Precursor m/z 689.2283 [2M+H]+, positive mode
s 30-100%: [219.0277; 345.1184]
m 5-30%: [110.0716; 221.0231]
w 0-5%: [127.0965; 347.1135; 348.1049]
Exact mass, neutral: 344.1107
Determine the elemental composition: C17H17FN4OS
Molecular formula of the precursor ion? C34H35F2N8O2S2+
Peak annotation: 345.1184 C17H18FN4OS+, 219.0277 C12H8FOS+, 110.0716 C5H8N3+
Compound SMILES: Cc1sc(C(=O)NCc2nnc(C)n2C)cc1-c1ccc(F)cc1
Instrument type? Bruker timsTOF Pro 2
Energy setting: 60 eV
Collision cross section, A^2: 244.8
